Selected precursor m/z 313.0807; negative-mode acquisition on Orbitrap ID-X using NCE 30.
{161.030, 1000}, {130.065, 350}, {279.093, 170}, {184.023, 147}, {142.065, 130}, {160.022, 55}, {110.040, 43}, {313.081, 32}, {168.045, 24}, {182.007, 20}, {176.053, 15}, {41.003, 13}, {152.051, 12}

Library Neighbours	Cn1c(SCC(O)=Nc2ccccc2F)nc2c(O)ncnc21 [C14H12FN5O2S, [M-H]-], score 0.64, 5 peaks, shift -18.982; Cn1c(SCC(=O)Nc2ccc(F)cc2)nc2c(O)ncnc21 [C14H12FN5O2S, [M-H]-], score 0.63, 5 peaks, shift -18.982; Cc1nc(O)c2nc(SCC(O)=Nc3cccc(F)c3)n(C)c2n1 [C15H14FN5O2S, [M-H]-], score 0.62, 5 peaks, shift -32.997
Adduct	[M-H]-
Formula	C17H15FN2OS
Smiles	Cc1[nH]c2ccccc2c1SCC(=O)Nc1ccc(F)cc1
